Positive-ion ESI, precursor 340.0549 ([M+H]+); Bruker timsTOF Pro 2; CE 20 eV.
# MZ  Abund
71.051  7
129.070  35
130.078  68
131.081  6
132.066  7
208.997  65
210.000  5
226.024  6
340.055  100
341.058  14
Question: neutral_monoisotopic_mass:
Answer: 339.0470
Question: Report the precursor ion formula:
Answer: C15H19BrNO3+
Question: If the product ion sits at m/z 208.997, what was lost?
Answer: C5H9NO3
Question: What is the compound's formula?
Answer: C15H18BrNO3
Question: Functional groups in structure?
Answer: amide; alcohol; benzene ring; aryl bromide
Question: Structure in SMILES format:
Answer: O=C(NC1CC(c2ccc(Br)cc2)C1)C1(O)CCOC1
